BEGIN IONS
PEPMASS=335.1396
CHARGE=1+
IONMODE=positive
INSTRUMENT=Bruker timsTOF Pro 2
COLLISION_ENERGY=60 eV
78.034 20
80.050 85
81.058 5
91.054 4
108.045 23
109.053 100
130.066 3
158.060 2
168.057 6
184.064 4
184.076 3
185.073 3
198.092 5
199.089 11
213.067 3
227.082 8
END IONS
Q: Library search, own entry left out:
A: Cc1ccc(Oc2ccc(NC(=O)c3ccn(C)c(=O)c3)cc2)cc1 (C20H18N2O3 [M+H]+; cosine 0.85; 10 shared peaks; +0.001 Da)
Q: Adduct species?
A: [M+H]+
Q: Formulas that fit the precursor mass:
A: C20H18N2O3 (+1.7 ppm), C10H16F2N8O3 (+2.9 ppm), C10H25ClFN4O3P (-4.1 ppm), C20H18F4 (-6.4 ppm), C9H24ClFN6O2S (-9.2 ppm); 64 CHNOPSFCl formulas within 10 ppm
Q: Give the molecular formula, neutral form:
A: C20H18N2O3
Q: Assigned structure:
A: c1(C(=O)Nc2ccccc2Oc2ccc(C)cc2)ccn(C)c(=O)c1
